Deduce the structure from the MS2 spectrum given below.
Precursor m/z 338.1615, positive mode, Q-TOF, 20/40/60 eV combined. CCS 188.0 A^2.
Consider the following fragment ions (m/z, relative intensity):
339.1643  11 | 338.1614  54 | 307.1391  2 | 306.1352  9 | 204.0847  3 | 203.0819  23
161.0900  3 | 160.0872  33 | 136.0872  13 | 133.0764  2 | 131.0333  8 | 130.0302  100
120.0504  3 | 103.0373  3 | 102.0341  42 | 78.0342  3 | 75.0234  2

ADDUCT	[M+H]+
FORMULA	C18H19N5O2
SMILES	COC1CC(c2nc(C3CC3)n[nH]2)N(C(=O)c2ccc(C#N)cc2)C1
